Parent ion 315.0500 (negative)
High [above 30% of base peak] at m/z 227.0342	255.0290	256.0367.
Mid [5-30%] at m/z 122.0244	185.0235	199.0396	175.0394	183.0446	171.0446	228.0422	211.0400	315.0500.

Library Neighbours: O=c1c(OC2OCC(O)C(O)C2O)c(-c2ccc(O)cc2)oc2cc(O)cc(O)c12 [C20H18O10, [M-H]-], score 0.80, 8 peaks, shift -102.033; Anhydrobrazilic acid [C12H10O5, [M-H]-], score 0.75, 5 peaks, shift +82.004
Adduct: [M+HCOO]-
Neutral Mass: 270.0528
Formula: C15H10O5
Fragments: 256.0367 C14H8O5-, 255.0290 C14H7O5-, 227.0342 C13H7O4-
Np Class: Polyketides / Polycyclic aromatic polyketides
Groups: ketone; phenol; benzene ring
Name: emodin
Smiles: Cc1cc(O)c2c(c1)C(=O)c1cc(O)cc(O)c1C2=O
Reported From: Senna alata, Cassia javanica, Senna sophera and 125 more
Instrument: Orbitrap ID-X
Collision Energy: merged NCE 20/30/60
